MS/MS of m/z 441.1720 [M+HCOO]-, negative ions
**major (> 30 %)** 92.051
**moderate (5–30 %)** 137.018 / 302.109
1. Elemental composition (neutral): C20H24N6OS
2. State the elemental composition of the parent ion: C21H25N6O3S-
3. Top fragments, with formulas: 302.109 C14H16N5OS-, 137.018 C6H5N2S-, 92.051 C6H6N-
4. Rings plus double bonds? 12
5. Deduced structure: Cn1cc(-c2csc(CN3CCC(NC(=O)Nc4ccccc4)CC3)n2)cn1
6. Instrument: Bruker timsTOF Pro 2
7. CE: 40 eV
8. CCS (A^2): 211.3
